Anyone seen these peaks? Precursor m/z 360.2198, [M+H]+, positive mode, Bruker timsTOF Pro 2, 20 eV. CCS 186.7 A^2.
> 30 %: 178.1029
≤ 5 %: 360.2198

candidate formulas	C19H26FN5O (+1.1 ppm), C19H29N5S (-5.1 ppm), C15H32ClF2N3O2 (-7.2 ppm), C12H31FN5O4P (+7.7 ppm), C11H27F2N7O4 (+9.1 ppm); 28 CHNOPSFCl formulas within 10 ppm
formula	C19H26FN5O
smiles	OC1CC(c2nnc[nH]2)CC1CNCc1c(F)cccc1N1CCCC1
